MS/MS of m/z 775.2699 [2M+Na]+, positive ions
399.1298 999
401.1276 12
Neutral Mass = 376.1399
Formula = C20H19F3N2O2
Instrument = Bruker timsTOF Pro 2
Collision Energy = stepped 20/40/60 eV
Ccs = 264.6
